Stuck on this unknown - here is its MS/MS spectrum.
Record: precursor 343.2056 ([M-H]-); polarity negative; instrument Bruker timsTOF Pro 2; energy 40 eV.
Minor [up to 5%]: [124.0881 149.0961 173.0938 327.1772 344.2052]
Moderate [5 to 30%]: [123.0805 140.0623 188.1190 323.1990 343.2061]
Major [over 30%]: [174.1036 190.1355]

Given [M-H]-, one obtains M = 343.2056 + 1.0073 = 344.2129 Da.
Formula: C18H25FN6, +1.2 ppm, RDBE 9 (one of 26 candidates at 10 ppm).
Interpreting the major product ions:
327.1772 C17H20FN6-, loss of CH4
323.1990 C18H23N6-, loss of hydrogen fluoride (FH)
190.1355 C11H16N3-, loss of C7H8FN3
188.1190 C11H14N3-, loss of C7H10FN3
174.1036 C10H12N3-, loss of C8H12FN3
140.0623 C6H7FN3-, loss of C12H17N3
Substructure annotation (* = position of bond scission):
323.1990 *c1c(CC)ncnc1N1CC(c2nc(C(C)C)n[nH]2)C(C2CC2)C1
174.1036 *C(c1nc(C(C)C)n[nH]1)C(*)C1CC1
140.0623 *N(*)c1ncnc(CC)c1F
The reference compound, CCc1ncnc(N2CC(c3nc(C(C)C)n[nH]3)C(C3CC3)C2)c1F, has the formula C18H25FN6.
